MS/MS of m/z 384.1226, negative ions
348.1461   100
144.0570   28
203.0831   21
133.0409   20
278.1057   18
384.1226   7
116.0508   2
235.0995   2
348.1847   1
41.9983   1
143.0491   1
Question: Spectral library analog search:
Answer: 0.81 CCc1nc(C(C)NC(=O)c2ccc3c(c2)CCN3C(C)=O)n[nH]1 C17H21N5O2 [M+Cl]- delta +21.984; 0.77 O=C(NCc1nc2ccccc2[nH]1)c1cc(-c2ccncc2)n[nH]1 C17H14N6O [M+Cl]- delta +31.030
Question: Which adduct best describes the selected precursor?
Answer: [M+Cl]-
Question: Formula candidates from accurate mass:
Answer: C11H23N7O4S (-0.1 ppm), C9H25FN5O6P (+1.6 ppm), C19H19N5O2 (-1.9 ppm); 27 CHNOPSFCl formulas within 5 ppm
Question: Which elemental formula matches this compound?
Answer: C19H19N5O2
Question: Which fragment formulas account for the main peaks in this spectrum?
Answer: 348.1461 C19H18N5O2-, 203.0831 C11H11N2O2-, 144.0570 C8H6N3-, 133.0409 C7H5N2O-
Question: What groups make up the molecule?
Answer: amide; benzene ring
Question: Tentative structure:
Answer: CC(C)C(=O)Nc1cccc(NC(=O)c2cccc(-c3ncn[nH]3)c2)c1
Question: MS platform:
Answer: Orbitrap ID-X
Question: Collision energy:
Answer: merged NCE 15/20/60
